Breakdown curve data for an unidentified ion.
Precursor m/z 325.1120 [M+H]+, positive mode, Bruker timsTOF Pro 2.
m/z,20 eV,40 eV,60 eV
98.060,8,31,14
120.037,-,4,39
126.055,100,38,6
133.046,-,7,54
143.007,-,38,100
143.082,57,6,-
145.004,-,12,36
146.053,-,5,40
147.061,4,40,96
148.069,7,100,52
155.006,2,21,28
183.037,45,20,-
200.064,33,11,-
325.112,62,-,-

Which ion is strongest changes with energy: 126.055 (C6H8NO2+) at the low end, 143.007 (C7H5ClF+) at the high end.
{"fragments": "200.064 C10H12ClFN+, 183.037 C10H9ClF+, 155.006 C8H5ClF+, 148.069 C10H9F+, 147.061 C10H8F+, 146.053 C10H7F+, 143.082 C6H11N2O2+, 143.007 C7H5ClF+", "formula": "C16H18ClFN2O2", "smiles": "O=C1CC(C(=O)NCC2(c3ccc(F)cc3Cl)CC2)CCN1"}
